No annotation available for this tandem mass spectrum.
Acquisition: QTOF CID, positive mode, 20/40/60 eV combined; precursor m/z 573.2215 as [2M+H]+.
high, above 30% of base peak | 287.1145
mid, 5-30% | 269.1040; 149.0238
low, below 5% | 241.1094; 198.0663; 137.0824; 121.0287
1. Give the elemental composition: C14H14N4O3
2. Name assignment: 3-{3-methyl-5H,6H,7H,8H-[1,2,4]triazolo[4,3-a]pyrazine-7-carbonyl}benzoic acid
3. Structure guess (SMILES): Cc1nnc2n1CCN(C(=O)c1cccc(C(=O)O)c1)C2
